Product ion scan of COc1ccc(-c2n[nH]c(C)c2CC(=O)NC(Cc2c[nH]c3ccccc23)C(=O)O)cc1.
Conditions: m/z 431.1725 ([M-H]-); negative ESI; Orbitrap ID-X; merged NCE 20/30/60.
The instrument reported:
72.008   37, 74.024   230, 116.050   290, 142.065   87, 159.092   41, 186.079   21, 203.081   999, 212.058   28, 227.082   22, 302.113   22, 431.170   112
